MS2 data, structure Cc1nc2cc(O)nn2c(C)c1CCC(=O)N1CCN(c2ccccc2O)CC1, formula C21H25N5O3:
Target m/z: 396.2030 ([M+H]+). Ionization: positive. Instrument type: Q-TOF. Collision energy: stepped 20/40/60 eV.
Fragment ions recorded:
# mid-size peaks [5-30%]
136.0763, 148.0877, 179.1187, 218.0936, 220.1087, 378.1925
# big peaks [above 30% of base peak]
176.0829, 396.2039
